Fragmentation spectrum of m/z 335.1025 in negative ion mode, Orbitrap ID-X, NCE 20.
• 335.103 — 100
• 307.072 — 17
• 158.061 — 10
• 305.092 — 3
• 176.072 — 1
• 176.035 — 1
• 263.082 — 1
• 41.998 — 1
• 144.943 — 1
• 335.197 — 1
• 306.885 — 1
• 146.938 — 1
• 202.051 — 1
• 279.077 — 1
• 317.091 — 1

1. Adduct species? [M-H]-
2. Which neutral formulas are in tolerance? C14H25ClN2OS2 (+0.3 ppm), C20H17FN2S (+0.4 ppm), C19H16N2O4 (-3.7 ppm), C10H18FN6O4P (-4.0 ppm); 42 CHNOPSFCl formulas within 5 ppm
3. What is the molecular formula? C19H16N2O4
4. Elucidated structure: Cn1cc(C(=O)Nc2ccc3c(c2)OCCO3)c2ccccc2c1=O
5. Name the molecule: CeMMEC1
